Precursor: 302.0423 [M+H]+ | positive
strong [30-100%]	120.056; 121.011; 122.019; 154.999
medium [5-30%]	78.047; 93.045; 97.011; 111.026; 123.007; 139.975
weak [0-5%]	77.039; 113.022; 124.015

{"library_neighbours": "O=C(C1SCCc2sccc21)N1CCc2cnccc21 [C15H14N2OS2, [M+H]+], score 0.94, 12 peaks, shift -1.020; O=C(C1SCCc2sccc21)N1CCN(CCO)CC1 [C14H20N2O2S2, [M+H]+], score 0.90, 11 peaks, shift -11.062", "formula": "C14H11N3OS2", "rdbe": "11", "smiles": "N#Cc1cnccc1NC(=O)C1SCCc2sccc21", "instrument": "Bruker timsTOF Pro 2", "collision_energy": "60 eV", "ccs": "168.8"}
